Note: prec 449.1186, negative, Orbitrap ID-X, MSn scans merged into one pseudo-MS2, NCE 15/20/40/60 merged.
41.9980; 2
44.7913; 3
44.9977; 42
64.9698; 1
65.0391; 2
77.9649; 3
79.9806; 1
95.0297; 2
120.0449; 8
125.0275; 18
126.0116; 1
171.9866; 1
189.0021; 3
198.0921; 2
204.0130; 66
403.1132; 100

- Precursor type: [M+HCOO]-
- Formula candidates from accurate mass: C20H21FN2O4S (-0.5 ppm), C17H22F2N2O5S (-3.3 ppm), C24H13FN6 (+4.5 ppm), C17H21N6O2PS (+4.9 ppm); 99 CHNOPSFCl formulas within 5 ppm
- Which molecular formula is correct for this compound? C20H21FN2O4S
- Which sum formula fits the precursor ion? C21H22FN2O6S-
- Translate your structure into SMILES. COc1ccc(F)cc1S(=O)(=O)N1CC2CC(NC(=O)c3ccccc3)C1C2
